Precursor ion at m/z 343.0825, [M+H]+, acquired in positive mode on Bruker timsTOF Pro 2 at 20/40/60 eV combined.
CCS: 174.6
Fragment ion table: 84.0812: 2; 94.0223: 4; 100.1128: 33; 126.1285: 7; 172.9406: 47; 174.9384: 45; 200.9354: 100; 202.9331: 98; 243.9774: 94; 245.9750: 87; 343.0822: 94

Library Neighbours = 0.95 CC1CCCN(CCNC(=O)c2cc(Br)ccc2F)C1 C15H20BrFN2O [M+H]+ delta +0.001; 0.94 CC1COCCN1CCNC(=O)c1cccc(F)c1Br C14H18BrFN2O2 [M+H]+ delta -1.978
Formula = C15H20BrFN2O
Precursor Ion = C15H21BrFN2O+
Fragments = 243.9774 C9H8BrFNO+; 200.9354 C7H3BrFO+; 172.9406 C6H3BrF+; 126.1285 C8H16N+; 100.1128 C6H14N+; 94.0223 C6H3F+
Smiles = C1(C)CCN(CCNC(=O)c2cc(F)cc(Br)c2)CC1
